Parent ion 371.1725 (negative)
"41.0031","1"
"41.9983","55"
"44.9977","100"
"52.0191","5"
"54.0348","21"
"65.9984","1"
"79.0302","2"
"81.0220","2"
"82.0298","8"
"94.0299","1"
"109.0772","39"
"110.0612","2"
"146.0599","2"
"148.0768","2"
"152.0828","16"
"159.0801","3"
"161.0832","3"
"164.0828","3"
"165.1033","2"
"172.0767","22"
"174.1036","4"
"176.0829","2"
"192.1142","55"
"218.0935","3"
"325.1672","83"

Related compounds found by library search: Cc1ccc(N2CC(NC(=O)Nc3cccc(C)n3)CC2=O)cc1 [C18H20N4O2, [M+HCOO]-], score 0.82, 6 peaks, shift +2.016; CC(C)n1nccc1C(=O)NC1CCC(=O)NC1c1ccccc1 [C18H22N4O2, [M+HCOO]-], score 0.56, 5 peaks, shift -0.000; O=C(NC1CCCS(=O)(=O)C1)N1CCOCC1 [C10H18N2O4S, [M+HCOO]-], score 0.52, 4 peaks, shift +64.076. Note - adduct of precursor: [M+HCOO]-. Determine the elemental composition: C18H22N4O2. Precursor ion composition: C19H23N4O4-. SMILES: CCc1nn(C)cc1C(=O)NC1CCC(=O)NC1c1ccccc1. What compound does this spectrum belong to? rac-3-ethyl-1-methyl-N-[(2R,3S)-6-oxo-2-phenylpiperidin-3-yl]-1H-pyrazole-4-carboxamide. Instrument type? Orbitrap ID-X, MSn scans merged into one pseudo-MS2. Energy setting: merged NCE 15/20/40/60.
